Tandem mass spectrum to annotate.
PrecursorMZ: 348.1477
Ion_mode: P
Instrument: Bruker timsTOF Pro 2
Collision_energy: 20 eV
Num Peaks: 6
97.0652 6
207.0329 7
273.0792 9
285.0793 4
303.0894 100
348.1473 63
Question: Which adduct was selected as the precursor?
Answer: [M+H]+
Question: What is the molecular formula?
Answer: C18H22ClN3O2
Question: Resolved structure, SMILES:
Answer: CN(C)C1(CNC(=O)c2ccc3ccc(Cl)cc3n2)CCOCC1
Question: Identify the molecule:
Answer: 7-chloro-N-{[4-(dimethylamino)oxan-4-yl]methyl}quinoline-2-carboxamide
